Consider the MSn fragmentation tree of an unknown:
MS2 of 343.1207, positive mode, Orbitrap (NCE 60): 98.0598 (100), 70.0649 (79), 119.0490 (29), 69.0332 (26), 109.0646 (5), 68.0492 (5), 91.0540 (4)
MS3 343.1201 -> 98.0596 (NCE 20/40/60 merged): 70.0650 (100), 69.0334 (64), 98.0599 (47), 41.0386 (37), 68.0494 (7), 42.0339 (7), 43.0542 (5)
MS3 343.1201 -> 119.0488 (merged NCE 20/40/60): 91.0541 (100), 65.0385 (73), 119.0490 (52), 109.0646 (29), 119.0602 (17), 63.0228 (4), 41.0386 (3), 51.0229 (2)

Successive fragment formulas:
C19H20ClN2O2+ -(C14H12ClNO)-> C5H8NO+
C19H20ClN2O2+ -(C11H13ClN2O)-> C8H7O+
ADDUCT: [M+H]+
FORMULA: C19H19ClN2O2
SMILES: Cc1cccc(C(=O)N(CN2CCCC2=O)c2cccc(Cl)c2)c1
NAME: N-(3-chlorophenyl)-3-methyl-N-[(2-oxopyrrolidin-1-yl)methyl]benzamide
